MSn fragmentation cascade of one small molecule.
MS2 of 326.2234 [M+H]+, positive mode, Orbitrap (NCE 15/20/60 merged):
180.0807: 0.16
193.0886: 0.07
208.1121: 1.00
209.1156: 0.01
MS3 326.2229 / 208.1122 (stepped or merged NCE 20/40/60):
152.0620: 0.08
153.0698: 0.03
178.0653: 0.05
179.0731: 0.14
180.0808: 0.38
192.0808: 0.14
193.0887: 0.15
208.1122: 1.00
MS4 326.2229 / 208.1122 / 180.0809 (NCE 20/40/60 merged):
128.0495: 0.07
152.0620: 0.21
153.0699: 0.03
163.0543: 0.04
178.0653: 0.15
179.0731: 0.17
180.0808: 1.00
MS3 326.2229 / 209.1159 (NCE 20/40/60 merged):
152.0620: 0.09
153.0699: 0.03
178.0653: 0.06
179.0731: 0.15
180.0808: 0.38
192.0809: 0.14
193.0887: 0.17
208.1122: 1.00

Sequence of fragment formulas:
C20H28N3O+, minus C5H14N2O gives C15H14N+, minus C2H4 gives C13H10N+
Question: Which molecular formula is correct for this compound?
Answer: C20H27N3O
Question: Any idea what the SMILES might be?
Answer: CCn1c2ccccc2c2cc(CNCCNCC(C)O)ccc21
